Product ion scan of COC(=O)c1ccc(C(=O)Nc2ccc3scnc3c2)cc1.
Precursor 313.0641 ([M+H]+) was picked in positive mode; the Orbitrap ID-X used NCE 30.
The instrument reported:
high [above 30% of base peak] at m/z 281.038 [C15H9N2O2S+] / 299.048 [C15H11N2O3S+] / 313.064 [C16H13N2O3S+].
mid [5-30%] at m/z 252.035 [C14H8N2OS+].
low [below 5%] at m/z 152.016.
